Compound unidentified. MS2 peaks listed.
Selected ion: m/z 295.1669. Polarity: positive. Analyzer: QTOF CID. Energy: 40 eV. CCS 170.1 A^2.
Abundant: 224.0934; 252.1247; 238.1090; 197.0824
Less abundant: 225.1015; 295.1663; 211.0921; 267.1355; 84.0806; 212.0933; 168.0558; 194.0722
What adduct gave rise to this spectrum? [M+H]+. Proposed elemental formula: C16H18N6. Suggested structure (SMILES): c1ccc(-n2ncc3c(N4CCCNCC4)ncnc32)cc1.
